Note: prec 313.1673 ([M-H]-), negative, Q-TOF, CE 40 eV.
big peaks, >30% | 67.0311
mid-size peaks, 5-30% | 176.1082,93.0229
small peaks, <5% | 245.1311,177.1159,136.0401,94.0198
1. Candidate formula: C17H22N4O2
2. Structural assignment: O=C(NCCn1ccnc1)c1ccnc(OC2CCCCC2)c1
